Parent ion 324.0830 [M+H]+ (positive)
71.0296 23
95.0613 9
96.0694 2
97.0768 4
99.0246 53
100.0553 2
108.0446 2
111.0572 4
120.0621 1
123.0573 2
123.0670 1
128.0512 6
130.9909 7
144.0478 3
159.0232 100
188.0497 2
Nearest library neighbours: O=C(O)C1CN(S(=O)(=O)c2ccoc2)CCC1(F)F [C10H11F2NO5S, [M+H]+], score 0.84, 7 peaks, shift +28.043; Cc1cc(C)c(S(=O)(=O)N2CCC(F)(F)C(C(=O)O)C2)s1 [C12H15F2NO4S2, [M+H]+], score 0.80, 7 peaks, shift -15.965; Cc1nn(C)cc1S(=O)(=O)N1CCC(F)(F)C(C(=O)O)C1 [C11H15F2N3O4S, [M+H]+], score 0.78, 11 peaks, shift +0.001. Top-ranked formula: C11H15F2N3O4S. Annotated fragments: 130.9909 C3H3N2O2S+, 99.0246 C5H4FO+, 97.0768 C5H9N2+, 71.0296 C4H4F+. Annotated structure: CCn1cc(S(=O)(=O)N2CCC(F)(F)C(C(=O)O)C2)cn1. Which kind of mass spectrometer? Bruker timsTOF Pro 2. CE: 40 eV. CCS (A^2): 164.1.
